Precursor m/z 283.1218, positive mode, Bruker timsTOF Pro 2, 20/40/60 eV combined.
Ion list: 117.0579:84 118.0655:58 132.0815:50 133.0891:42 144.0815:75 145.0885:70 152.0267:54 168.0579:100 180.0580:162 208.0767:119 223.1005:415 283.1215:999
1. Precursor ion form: [M+H]+
2. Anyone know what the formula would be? C14H19ClN2O2
3. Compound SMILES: C1CN(CCC(=O)O)CCN1c1cc(Cl)ccc1C
